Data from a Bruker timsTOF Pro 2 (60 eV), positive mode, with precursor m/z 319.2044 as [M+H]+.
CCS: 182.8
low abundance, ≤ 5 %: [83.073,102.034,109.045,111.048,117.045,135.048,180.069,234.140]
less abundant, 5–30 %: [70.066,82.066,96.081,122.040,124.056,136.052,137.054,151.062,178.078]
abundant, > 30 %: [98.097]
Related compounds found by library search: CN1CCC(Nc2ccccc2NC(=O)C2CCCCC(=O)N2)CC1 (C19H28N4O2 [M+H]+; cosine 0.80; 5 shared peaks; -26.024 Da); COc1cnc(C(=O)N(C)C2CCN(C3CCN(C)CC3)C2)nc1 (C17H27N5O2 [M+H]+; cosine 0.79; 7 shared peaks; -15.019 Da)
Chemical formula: C16H23FN6
What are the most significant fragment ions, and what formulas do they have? 122.040 C7H5FN+, 98.097 C6H12N+, 96.081 C6H10N+, 82.066 C5H8N+, 70.066 C4H8N+
Key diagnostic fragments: 109.045 = fluorobenzyl
Groups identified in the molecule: tertiary amine; aniline nitrogen; benzene ring; piperidine; aryl fluoride
Any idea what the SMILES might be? CC(C)n1nnnc1-c1ccc(NC2CCN(C)CC2)cc1F
